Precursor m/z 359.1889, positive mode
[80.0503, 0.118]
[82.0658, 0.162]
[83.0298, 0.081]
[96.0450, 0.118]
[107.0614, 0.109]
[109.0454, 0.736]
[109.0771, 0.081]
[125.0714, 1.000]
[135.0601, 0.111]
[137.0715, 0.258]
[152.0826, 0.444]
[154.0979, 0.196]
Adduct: [M+H]+
Formula: C19H23FN4O2
Fragments: 154.0979 C7H12N3O+; 137.0715 C7H9N2O+; 135.0601 C9H8F+; 125.0714 C6H9N2O+; 109.0454 C7H6F+; 82.0658 C5H8N+
Groups: urea, benzene ring, pyrazole, aryl fluoride
Smiles: c1cc(CC2(CNC(=O)N3CCc4c(O)nn(C)c4C3)CC2)ccc1F
Instrument: Bruker timsTOF Pro 2
Collision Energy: 60 eV
Ccs: 180.7
